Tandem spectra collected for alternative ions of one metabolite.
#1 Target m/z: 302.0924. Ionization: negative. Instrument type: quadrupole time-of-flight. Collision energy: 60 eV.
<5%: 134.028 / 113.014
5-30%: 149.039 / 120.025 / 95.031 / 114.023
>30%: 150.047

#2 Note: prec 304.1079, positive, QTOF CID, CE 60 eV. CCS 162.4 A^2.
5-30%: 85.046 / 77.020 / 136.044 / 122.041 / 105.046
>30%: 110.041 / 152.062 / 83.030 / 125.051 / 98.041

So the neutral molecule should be 303.0997 from 302.0924 as [M-H]-; 303.1006 from 304.1079 as [M+H]+.
Formula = C13H13F4N3O
Fragments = from the [M-H]- precursor, 150.047 C7H5FN3-, 134.028 C7H3FN2-, 120.025 C7H3FN-
Smiles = CC(C)(CC(=O)Nc1n[nH]c2cc(F)ccc12)C(F)(F)F
